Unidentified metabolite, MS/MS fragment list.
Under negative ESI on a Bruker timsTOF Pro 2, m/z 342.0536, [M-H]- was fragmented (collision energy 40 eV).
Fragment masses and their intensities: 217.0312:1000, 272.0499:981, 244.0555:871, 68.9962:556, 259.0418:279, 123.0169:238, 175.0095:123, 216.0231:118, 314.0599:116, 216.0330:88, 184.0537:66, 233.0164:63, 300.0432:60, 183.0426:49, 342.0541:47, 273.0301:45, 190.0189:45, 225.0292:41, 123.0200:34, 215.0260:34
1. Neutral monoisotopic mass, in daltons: 343.0602
2. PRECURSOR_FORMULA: C14H11F3N3O2S-
3. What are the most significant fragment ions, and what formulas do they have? 314.0599 C13H11F3N3OS-; 272.0499 C13H10N3O2S-; 244.0555 C12H10N3OS-; 216.0231 C10H6N3OS-; 68.9962 CF3-
4. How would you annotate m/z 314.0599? C13H11F3N3OS-
5. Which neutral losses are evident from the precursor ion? CO (carbon monoxide) to 314.0599
6. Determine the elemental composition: C14H12F3N3O2S
7. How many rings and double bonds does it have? 9
8. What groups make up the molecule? lactam, benzene ring, thiazole, trifluoromethyl
9. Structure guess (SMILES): Cc1sc(NCC(F)(F)F)nc1-c1ccc2c(c1)NC(=O)CO2
